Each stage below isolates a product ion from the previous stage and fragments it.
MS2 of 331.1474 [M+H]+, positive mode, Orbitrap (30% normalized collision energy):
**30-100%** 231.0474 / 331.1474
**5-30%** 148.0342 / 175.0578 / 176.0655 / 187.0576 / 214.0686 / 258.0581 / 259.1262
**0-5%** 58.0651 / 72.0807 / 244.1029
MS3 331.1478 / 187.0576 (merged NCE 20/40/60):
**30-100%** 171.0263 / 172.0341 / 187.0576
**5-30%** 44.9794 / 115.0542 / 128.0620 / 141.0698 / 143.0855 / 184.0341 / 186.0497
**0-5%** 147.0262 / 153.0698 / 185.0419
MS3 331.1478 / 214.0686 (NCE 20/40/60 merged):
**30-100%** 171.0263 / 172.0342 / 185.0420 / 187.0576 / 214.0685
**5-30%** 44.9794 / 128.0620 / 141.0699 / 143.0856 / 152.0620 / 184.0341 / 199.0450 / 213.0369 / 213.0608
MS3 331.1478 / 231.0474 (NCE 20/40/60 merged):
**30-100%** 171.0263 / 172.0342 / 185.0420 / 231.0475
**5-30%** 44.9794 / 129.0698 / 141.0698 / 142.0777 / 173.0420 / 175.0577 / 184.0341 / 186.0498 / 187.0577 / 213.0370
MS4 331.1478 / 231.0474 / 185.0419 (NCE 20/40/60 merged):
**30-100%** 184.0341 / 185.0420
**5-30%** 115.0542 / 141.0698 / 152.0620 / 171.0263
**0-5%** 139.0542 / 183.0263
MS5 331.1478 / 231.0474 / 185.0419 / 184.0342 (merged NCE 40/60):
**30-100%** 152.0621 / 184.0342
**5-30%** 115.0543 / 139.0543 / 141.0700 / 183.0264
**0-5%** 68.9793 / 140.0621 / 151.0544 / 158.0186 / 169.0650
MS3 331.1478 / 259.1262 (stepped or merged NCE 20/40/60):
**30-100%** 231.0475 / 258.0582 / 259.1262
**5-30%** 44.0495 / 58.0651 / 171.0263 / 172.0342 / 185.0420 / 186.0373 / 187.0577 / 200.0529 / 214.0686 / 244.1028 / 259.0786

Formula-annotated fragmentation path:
C18H23N2O2S+, minus C6H12N2O2 gives C12H11S+
C18H23N2O2S+, minus C5H11NO2 gives C13H12NS+
C18H23N2O2S+, minus C5H12N2 gives C13H11O2S+, minus CH2O2 gives C12H9S+, minus H gives C12H8S+
C18H23N2O2S+, minus C3H4O2 gives C15H19N2S+
formula: C18H22N2O2S
smiles: CCOC(=O)C(C#N)(CCN(C)C)c1csc2ccc(C)cc12
